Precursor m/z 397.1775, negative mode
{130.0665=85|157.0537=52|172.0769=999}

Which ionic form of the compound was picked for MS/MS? [M-H]-
Assigned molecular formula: C22H26N2O5
What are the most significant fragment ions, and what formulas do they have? 172.0769 C11H10NO-; 157.0537 C10H7NO-; 130.0665 C9H8N-
Inferred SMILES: CCc1ccc(-c2cc(C(=O)N3CC4(CCOCC4)CC3CC(=O)O)no2)cc1
Which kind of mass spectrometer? Bruker timsTOF Pro 2
CE: 40 eV
CCS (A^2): 206.9
